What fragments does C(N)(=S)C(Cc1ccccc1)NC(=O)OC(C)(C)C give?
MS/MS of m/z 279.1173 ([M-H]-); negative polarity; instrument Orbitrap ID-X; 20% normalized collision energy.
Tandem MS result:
205.0441 ... 16.6
171.0562 ... 100.0
162.0384 ... 2.3
135.0275 ... 2.1
113.9894 ... 8.8
41.9984 ... 2.5
